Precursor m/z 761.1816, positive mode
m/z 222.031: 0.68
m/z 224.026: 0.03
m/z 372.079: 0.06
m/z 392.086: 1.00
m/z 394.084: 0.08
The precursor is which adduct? [2M+Na]+. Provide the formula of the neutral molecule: C16H17F2N3O3S. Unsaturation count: 9. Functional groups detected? lactam, thioether, benzene ring. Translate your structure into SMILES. CC(Sc1nnc(CN2CCCC2=O)o1)c1ccc(OC(F)F)cc1. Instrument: Bruker timsTOF Pro 2. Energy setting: 40 eV. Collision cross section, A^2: 253.5.
